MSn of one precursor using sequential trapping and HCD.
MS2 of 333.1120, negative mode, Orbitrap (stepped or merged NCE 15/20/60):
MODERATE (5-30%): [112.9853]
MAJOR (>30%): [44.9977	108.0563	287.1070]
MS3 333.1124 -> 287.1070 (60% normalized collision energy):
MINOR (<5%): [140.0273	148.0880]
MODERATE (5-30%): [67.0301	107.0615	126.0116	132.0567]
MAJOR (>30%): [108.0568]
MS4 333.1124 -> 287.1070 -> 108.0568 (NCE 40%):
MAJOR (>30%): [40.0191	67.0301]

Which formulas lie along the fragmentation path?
C16H18ClN4O2- -(CH2O2)-> C15H16ClN4- -(C10H10ClN)-> C5H6N3-
What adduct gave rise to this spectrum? [M+HCOO]-
Give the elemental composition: C15H17ClN4
Give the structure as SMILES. Cc1nccc(NC2CCN(c3ccc(Cl)cc3)C2)n1
